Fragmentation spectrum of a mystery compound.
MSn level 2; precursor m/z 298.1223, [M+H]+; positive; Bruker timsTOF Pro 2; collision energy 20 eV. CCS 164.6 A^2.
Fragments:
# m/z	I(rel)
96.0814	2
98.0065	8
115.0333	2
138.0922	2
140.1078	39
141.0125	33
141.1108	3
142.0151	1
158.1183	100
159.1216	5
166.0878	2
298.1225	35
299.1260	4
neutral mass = 297.1147
precursor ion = C13H20N3O3S+
fragments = 158.1183 C8H16NO2+; 141.0125 C5H5N2OS+; 140.1078 C8H14NO+
formula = C13H19N3O3S
rdbe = 6
groups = carboxylic acid, urea, piperidine, thiazole
smiles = O=C(O)CCC1CCCN(C(=O)NCc2cscn2)C1
